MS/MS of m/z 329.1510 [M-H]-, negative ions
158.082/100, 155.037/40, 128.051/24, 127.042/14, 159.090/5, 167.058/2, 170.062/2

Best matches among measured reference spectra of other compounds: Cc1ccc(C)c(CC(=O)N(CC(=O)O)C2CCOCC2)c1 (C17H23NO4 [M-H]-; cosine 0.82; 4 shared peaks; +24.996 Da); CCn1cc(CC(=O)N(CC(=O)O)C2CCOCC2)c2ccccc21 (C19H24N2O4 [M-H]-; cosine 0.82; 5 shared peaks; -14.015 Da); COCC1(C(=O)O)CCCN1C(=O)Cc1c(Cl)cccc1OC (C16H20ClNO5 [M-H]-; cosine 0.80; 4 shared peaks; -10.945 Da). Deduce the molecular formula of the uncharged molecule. C18H22N2O4. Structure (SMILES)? C1CC(N(CC(=O)O)C(=O)Cc2cn(C)c3ccccc23)CCO1. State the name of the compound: 2-[2-(1-methyl-1H-indol-3-yl)-N-(oxan-4-yl)acetamido]acetic acid. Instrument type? Bruker timsTOF Pro 2. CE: 60 eV. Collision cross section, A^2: 183.3.
